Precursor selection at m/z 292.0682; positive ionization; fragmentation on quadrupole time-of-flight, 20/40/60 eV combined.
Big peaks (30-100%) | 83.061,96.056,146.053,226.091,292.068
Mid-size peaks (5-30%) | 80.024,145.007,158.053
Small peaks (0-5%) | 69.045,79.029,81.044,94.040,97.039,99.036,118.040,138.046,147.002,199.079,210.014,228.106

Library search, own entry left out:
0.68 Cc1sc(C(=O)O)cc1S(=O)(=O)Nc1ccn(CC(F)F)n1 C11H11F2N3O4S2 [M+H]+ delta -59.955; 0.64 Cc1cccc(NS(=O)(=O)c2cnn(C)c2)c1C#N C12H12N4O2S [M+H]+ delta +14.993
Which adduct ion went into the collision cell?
[M+H]+
If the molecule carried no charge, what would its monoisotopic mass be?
291.0602
Candidate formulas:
C17H7F2N3 (+0.4 ppm), C13H19Cl2NS (-2.1 ppm), C9H11F2N5O2S (+2.7 ppm), C11H9F4N3O2 (-7.4 ppm); 47 CHNOPSFCl formulas within 10 ppm
Which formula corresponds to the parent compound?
C9H11F2N5O2S
Fragment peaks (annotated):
146.053 C5H6F2N3+, 145.007 C4H5N2O2S+, 96.056 C4H6N3+, 83.061 C4H7N2+, 80.024 C3H2N3+
Putative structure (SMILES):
Cn1cc(S(=O)(=O)Nc2ccn(CC(F)F)n2)cn1
